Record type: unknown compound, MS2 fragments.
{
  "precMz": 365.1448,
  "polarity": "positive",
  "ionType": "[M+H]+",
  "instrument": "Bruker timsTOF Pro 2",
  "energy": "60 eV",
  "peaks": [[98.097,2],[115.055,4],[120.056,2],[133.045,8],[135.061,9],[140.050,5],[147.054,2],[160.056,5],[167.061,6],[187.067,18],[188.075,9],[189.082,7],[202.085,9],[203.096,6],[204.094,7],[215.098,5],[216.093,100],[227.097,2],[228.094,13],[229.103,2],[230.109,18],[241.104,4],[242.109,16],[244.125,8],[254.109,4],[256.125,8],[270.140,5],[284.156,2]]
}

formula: C17H21FN4O2S
smiles: C1CC(CS(N)(=O)=O)CCN1c1ncc(C)c(-c2ccccc2F)n1
name: {1-[4-(2-fluorophenyl)-5-methylpyrimidin-2-yl]piperidin-4-yl}methanesulfonamide
